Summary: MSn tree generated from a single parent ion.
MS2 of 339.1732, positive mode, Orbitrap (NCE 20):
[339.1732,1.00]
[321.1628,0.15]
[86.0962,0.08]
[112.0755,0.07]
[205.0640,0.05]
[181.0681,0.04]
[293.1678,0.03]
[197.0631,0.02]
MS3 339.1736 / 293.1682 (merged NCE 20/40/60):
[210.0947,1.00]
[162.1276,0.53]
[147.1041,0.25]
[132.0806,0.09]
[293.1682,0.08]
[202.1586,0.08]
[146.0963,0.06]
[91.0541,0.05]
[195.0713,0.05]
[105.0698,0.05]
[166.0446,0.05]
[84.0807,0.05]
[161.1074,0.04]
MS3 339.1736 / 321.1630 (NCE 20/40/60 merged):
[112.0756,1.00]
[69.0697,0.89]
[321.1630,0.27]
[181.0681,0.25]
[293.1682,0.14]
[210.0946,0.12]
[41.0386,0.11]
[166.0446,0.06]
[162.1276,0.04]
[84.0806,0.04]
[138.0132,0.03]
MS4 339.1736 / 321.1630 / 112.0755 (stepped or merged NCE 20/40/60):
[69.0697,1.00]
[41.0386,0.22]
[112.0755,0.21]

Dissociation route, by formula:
C17H27N2O3S+, minus CH2O2 gives C16H25N2OS+
C17H27N2O3S+, minus H2O gives C17H25N2O2S+, minus C11H15NOS gives C6H10NO+
What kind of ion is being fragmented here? [M+H]+. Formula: C17H26N2O3S. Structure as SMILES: CC(C)(C)c1ccc(S(=O)(=O)NCC(=O)N2CCCCC2)cc1.
